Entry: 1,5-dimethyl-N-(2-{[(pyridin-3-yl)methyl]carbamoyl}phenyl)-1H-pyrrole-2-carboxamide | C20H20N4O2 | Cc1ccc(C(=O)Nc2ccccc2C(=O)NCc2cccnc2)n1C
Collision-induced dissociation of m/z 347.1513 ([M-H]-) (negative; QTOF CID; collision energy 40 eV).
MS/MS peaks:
msms = [(78.035, 4), (92.050, 5), (94.067, 100), (105.045, 8), (118.030, 23), (120.046, 3), (133.041, 5), (138.056, 13), (196.075, 2), (213.104, 62), (222.065, 3), (224.083, 22), (224.095, 11), (225.104, 11), (228.114, 21), (234.068, 30), (237.092, 9), (252.078, 58), (329.143, 12), (347.151, 7)]
